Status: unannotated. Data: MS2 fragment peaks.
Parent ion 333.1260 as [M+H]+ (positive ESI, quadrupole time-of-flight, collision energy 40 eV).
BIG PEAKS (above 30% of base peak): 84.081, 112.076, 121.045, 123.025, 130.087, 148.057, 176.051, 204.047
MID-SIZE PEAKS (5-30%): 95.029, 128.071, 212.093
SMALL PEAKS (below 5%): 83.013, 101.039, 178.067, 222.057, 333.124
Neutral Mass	332.1172
Precursor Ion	C17H18FN2O4+
Fragments	204.047 C11H7FNO2+, 176.051 C10H7FNO+, 148.057 C9H7FN+, 112.076 C6H10NO+, 84.081 C5H10N+
Diagnostic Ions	84.081 = tetrahydropyridinium (piperidine type)
Formula	C17H17FN2O4
Rdbe	10
Groups	carboxylic acid; amide; benzene ring; piperidine; aryl fluoride
Smiles	O=C(O)C1CCCN(C(=O)Cc2coc(-c3ccc(F)cc3)n2)C1
